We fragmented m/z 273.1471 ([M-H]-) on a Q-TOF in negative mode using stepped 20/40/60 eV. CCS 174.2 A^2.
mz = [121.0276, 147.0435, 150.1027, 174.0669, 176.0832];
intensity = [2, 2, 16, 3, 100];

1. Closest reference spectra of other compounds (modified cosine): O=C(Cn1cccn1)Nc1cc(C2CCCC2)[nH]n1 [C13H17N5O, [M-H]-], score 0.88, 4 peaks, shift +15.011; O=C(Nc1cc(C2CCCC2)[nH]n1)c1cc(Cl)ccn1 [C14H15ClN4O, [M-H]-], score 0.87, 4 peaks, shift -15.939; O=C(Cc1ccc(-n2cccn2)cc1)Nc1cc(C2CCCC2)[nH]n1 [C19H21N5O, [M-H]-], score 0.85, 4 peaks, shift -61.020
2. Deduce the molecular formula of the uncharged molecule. C13H18N6O
3. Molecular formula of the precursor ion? C13H17N6O-
4. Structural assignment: n1(C)ccc(NC(=O)Nc2cc(C3CCCC3)[nH]n2)n1
